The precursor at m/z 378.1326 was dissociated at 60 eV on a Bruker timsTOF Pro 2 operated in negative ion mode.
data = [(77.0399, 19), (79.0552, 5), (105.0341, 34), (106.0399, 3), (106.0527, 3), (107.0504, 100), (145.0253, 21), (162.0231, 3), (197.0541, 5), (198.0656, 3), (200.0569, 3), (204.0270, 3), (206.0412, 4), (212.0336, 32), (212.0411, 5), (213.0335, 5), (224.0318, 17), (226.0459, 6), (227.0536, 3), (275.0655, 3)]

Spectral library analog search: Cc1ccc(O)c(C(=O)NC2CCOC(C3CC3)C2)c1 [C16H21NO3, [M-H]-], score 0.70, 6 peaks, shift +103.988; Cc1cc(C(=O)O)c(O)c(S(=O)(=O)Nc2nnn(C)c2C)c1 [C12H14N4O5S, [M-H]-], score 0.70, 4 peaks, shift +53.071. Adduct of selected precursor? [M-H]-. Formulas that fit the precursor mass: C20H20F3NO3 (+0.9 ppm), C26H21NS (+1.1 ppm), C14H26Cl2F3N3O (-1.7 ppm), C12H25ClF3N5OS (-5.7 ppm), C9H27Cl2N9OS (-9.9 ppm); 102 CHNOPSFCl formulas within 10 ppm. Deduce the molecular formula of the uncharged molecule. C20H20F3NO3. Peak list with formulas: 107.0504 C7H7O-; 79.0552 C6H7-; 77.0399 C6H5-. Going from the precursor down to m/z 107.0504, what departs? C13H12F3NO2. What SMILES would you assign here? O=C(NC1(c2cccc(C(F)(F)F)c2)CCOCC1)c1occ2c1CCC2. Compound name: N-{4-[3-(trifluoromethyl)phenyl]oxan-4-yl}-4H,5H,6H-cyclopenta[c]furan-1-carboxamide.
